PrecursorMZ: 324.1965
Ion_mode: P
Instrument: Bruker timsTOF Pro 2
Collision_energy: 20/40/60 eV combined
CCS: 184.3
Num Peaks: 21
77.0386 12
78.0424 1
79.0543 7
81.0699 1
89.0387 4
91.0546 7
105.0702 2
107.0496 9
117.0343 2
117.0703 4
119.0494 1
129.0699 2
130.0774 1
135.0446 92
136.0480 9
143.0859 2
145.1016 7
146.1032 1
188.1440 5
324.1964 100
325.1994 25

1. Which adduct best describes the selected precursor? [M+H]+
2. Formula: C21H25NO2
3. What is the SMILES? CC1(c2ccccc2)CCCN(Cc2cccc(C(=O)O)c2)CC1
